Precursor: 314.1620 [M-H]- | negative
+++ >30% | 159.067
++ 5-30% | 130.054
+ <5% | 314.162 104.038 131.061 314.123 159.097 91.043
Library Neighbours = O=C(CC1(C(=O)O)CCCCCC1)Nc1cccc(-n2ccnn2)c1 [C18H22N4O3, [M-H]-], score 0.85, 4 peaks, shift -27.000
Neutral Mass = 315.1695
Candidate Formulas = C16H21N5O2 (-0.8 ppm), C15H25NO6 (+3.5 ppm), C10H27Cl2N7 (-3.9 ppm), C13H27F2NO3S (+4.1 ppm); 12 CHNOPSFCl formulas within 5 ppm
Formula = C16H21N5O2
Fragments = 159.067 C8H7N4-; 130.054 C8H6N2-
Smiles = c1ccc(-n2ccnn2)cc1NC(=O)NCC1(CCOC)CC1
Instrument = Orbitrap ID-X
Collision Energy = stepped or merged NCE 20/30/60
